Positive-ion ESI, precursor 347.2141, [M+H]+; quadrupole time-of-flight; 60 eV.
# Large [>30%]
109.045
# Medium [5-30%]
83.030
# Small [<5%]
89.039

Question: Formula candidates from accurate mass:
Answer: C21H31O2P (+1.9 ppm), C20H27FN2O2 (+3.4 ppm), C10H25F3N8O2 (+4.5 ppm), C17H31ClF4 (+5.1 ppm), C18H35O2PS (-7.8 ppm); 27 CHNOPSFCl formulas within 10 ppm
Question: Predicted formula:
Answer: C20H27FN2O2
Question: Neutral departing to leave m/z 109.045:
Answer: C13H22N2O2
Question: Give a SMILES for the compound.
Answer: C=C(C)C1OCCC1C(=O)N1CCCN(Cc2ccc(F)cc2)CC1
Question: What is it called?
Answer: 1-[(4-fluorophenyl)methyl]-4-[(2S,3R)-2-(prop-1-en-2-yl)oxolane-3-carbonyl]-1,4-diazepane
